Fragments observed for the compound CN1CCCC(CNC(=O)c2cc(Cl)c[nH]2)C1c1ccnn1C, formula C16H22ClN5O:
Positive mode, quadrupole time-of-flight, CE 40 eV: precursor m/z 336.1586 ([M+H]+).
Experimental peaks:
+++, 30-100%	110.097 / 149.108 / 161.108 / 178.134
++, 5-30%	83.060 / 95.061 / 96.081 / 97.089 / 108.081 / 109.076 / 127.990 / 133.077 / 135.092 / 180.149 / 192.150
+, 0-5%	82.065 / 84.081 / 94.065 / 146.084
Ion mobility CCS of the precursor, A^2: 183.3
